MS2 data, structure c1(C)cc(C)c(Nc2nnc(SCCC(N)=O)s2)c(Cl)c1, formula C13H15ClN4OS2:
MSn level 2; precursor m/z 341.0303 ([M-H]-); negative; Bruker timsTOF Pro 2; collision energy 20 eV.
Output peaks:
+++ [over 30%]: [269.9931, 341.0299]
++ [5 to 30%]: [202.0438, 234.0159]
+ [up to 5%]: [89.9476, 179.0383, 211.0096]
